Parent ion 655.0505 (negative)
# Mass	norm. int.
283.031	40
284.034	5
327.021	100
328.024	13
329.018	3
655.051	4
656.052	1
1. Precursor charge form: [2M-H]-
2. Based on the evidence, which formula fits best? C13H13ClN2O4S
3. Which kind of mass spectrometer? Bruker timsTOF Pro 2
4. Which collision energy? 20 eV
5. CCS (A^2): 230.4
